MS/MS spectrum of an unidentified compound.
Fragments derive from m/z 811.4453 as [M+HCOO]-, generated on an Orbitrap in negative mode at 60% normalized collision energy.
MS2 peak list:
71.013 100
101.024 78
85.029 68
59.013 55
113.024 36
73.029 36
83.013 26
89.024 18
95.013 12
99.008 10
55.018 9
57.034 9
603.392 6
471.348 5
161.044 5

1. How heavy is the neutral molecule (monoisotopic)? 766.4503
2. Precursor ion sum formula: C42H67O15-
3. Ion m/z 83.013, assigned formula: C4H3O2-
4. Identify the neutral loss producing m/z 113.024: C37H62O12
5. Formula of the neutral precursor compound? C41H66O13
6. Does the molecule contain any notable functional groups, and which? carboxylic acid, alcohol, glycoside
7. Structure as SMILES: CC1CCC2(C(=O)O)CCC3(C)C(=CCC4C5(C)CCC(OC6OCC(O)C(O)C6OC6OC(CO)C(O)C(O)C6O)C(C)(C)C5CCC43C)C2C1(C)O
8. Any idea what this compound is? Ilexoside D
9. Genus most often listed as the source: Ilex
